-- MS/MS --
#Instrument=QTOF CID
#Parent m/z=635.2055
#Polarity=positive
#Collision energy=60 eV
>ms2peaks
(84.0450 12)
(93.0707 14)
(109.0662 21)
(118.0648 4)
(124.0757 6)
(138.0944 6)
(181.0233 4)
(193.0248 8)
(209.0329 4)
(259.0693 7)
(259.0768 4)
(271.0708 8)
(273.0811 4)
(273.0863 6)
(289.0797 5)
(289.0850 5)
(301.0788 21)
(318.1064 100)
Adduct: [2M+H]+
Formula: C13H14F3N3O3
Fragments: 318.1064 C13H15F3N3O3+; 259.0693 C11H10F3N2O2+; 84.0450 C4H6NO+
Rdbe: 7
Groups: amide, lactam, piperidine, trifluoromethyl
Smiles: O=C1CCC2CN(C(=O)c3coc(C(F)(F)F)n3)CCC2N1
